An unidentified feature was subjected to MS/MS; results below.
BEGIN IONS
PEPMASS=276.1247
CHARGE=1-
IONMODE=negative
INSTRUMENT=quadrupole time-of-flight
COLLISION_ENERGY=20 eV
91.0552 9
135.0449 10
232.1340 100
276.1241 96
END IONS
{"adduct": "[M-H]-", "neutral_mass": "277.1314", "precursor_ion": "C15H18NO4-", "fragments": "232.1340 C14H18NO2-, 135.0449 C8H7O2-, 91.0552 C7H7-", "neutral_losses": "CO2 (carbon dioxide) to 232.1340", "formula": "C15H19NO4", "rdbe": "7", "groups": "carboxylic acid; amide; benzene ring", "smiles": "CC1(NC(=O)Cc2cccc(C(=O)O)c2)CCOCC1"}
